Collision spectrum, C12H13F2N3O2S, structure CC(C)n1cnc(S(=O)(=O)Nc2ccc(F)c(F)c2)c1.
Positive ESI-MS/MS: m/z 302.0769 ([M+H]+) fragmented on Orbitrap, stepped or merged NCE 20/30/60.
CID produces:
191.049:999 302.077:463[C12H14F2N3O2S+] 129.038:448 70.065:128 62.018:116 111.092:108[C6H11N2+] 43.054:67[C3H7+] 59.990:50 260.030:43[C9H8F2N3O2S+] 87.001:40[C2H3N2S+]
